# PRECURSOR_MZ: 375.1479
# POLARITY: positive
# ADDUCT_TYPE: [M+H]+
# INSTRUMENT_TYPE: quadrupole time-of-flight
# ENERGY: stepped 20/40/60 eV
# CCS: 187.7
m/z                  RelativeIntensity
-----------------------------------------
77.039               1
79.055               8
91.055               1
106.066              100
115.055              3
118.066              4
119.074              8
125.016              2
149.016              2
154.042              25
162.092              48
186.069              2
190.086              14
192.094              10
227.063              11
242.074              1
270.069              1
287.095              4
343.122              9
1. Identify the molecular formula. C20H23ClN2O3
2. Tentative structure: CCC(=O)NC(C(=O)NCC(OC)c1ccc(Cl)cc1)c1ccccc1
